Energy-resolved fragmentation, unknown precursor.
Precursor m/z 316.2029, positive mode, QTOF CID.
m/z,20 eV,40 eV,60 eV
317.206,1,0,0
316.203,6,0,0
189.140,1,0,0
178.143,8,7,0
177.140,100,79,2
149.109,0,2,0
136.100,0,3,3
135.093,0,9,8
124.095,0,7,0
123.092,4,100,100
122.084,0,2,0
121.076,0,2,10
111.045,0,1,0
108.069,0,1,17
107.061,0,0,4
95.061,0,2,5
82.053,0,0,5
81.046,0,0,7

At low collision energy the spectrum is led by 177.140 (C11H17N2+); at high energy, 123.092 (C7H11N2+) takes over.
1. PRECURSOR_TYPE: [M+H]+
2. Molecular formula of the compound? C18H25N3O2
3. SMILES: C1CC1Cn1ccnc1C1N(C(=O)CCOCC#C)CC1(C)C
